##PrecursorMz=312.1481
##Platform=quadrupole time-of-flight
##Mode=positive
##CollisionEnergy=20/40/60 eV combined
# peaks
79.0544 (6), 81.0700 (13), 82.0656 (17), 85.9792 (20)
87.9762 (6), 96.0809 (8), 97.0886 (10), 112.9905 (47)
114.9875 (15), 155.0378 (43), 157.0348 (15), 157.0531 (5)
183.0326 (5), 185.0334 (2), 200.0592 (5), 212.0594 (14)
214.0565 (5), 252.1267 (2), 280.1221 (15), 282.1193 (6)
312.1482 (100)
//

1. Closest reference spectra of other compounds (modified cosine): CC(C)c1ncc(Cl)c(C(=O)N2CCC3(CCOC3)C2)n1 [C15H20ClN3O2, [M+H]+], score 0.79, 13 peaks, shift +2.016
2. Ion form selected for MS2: [M+H]+
3. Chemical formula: C15H22ClN3O2
4. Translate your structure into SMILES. CC(C)c1ncc(Cl)c(C(=O)N2CCC(C)(COC)C2)n1
